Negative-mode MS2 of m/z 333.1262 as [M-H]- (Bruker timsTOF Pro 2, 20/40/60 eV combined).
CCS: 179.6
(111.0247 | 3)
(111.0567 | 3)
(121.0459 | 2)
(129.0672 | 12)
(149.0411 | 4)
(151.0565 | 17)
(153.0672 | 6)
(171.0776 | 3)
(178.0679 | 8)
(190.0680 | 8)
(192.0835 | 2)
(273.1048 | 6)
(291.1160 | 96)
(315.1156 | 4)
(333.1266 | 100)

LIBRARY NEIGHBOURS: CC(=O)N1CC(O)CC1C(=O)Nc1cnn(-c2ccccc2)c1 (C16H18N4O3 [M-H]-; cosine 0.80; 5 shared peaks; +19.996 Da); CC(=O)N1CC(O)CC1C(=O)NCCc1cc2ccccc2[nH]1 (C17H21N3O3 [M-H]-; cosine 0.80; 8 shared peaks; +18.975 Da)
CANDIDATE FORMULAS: C19H23ClO3 (-0.3 ppm), C12H22F4N2O2S (-1.0 ppm), C11H25Cl2FN4O2 (-1.1 ppm), C17H19FN2O4 (+1.8 ppm), C14H26ClF3OS (-3.1 ppm); 64 CHNOPSFCl formulas within 10 ppm
FORMULA: C17H19FN2O4
FRAGMENTS: 315.1156 C17H16FN2O3-; 291.1160 C15H16FN2O3-; 273.1048 C15H14FN2O2-; 190.0680 C11H9FNO-; 178.0679 C10H9FNO-; 153.0672 C7H9N2O2-; 151.0565 C9H8FO-; 129.0672 C5H9N2O2-
SMILES: CC(=O)N1CC(O)CC1C(=O)NCc1oc2ccc(F)cc2c1C
NAME: (2R,4R)-1-acetyl-N-[(5-fluoro-3-methyl-1-benzofuran-2-yl)methyl]-4-hydroxypyrrolidine-2-carboxamide
